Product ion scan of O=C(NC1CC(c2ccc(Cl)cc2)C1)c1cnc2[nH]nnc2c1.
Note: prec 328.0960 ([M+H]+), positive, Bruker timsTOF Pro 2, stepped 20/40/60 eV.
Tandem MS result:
# INTENSE [>30%]
149.0464 [C6H5N4O+] / 328.0964 [C16H15ClN5O+]
# MODERATE [5-30%]
119.0245 / 120.0432 / 125.0154 [C7H6Cl+] / 129.0704 [C10H9+] / 130.0784 [C10H10+] / 161.0464 [C7H5N4O+] / 180.0577 [C10H11ClN+] / 190.0730 [C8H8N5O+]
# FAINT [<5%]
128.0628 [C10H8+] / 165.0478 [C10H10Cl+]
